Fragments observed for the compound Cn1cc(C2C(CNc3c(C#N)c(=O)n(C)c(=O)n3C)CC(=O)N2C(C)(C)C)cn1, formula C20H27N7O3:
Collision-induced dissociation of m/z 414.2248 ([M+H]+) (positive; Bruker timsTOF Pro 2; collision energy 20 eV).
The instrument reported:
- 414.225,14
- 359.151,3
- 358.161,46
- 276.110,15
- 235.168,4
- 234.160,70
- 222.163,9
- 222.158,2
- 178.098,100
- 166.098,23
- 161.071,7
- 83.061,15
CCS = 203.0
